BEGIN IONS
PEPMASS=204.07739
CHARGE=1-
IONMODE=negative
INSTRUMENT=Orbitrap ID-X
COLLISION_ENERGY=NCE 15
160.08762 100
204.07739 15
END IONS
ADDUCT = [M-H]-
FORMULA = C10H11N3O2
FRAGMENTS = 160.08762 C9H10N3-
GROUPS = carboxylic acid; pyridine; pyrazole
SMILES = Cc1cc(C(=O)O)c2c(C)nn(C)c2n1
